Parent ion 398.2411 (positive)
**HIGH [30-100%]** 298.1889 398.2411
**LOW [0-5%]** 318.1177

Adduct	[M+Na]+
Formula	C21H33N3O3
Precursor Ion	C21H33N3NaO3+
Fragments	298.1889 C16H25N3NaO+
Smiles	CN(C)N(C)C(=O)C1(Cc2ccccc2)CCCN(C(=O)OC(C)(C)C)C1
Instrument	Orbitrap ID-X
Collision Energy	merged NCE 20/30/60
